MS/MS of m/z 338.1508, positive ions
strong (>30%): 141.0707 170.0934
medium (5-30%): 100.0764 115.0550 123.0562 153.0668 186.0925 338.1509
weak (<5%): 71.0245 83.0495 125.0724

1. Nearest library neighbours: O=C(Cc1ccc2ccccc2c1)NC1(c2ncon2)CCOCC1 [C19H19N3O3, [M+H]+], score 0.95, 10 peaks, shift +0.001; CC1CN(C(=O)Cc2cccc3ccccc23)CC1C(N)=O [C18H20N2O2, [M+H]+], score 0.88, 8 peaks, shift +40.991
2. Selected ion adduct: [M+H]+
3. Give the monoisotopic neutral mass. 337.1426
4. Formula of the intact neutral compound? C19H19N3O3
5. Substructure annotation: amide, benzene ring
6. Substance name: 2-(naphthalen-1-yl)-N-[4-(1,2,4-oxadiazol-3-yl)oxan-4-yl]acetamide
7. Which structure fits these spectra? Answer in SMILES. O=C(Cc1cccc2ccccc12)NC1(c2ncon2)CCOCC1
8. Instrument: Bruker timsTOF Pro 2
9. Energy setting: 20/40/60 eV combined
10. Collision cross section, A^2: 171.4
